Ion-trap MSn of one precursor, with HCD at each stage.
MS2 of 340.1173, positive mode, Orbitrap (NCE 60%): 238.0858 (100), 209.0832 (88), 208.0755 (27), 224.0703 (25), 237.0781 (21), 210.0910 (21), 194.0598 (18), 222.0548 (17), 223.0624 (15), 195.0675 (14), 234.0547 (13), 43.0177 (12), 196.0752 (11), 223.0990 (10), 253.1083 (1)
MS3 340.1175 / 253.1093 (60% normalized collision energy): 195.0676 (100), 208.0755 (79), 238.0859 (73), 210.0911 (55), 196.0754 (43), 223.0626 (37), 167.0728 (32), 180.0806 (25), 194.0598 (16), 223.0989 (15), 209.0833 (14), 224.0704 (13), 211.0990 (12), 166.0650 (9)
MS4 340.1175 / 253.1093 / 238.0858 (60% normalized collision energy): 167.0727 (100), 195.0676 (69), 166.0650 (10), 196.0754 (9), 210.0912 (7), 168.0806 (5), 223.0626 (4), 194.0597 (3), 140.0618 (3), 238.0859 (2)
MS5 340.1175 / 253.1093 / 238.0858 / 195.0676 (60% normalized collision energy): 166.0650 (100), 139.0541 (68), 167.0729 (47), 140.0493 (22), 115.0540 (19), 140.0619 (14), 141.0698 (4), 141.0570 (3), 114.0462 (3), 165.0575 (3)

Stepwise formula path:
C19H18NO5+, minus C3H3O3 gives C16H15NO2+, minus CH3 gives C15H12NO2+, minus C2H3O gives C13H9NO+
Adduct: [M+H]+
Formula: C19H17NO5
Smiles: c1cc(-c2c(-c3ccc(OC)cc3)noc2CC(=O)O)ccc1OC
Name: mofezolac
